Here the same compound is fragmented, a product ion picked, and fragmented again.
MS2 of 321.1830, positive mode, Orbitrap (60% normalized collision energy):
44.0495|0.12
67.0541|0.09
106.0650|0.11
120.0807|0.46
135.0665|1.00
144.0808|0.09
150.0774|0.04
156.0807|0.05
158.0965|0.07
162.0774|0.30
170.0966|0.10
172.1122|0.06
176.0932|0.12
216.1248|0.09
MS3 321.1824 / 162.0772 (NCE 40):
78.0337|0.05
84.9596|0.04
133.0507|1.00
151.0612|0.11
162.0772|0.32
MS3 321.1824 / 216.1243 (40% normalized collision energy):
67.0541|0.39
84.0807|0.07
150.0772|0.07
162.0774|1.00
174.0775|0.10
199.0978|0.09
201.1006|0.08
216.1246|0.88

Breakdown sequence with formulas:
C18H21N6+, minus C11H13N gives C7H8N5+
C18H21N6+, minus C7H7N gives C11H14N5+
Question: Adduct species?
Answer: [M+H]+
Question: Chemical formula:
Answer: C18H20N6
Question: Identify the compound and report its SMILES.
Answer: Cn1ncc2c(N3CC4CN(c5ccccc5)CC4C3)ncnc21
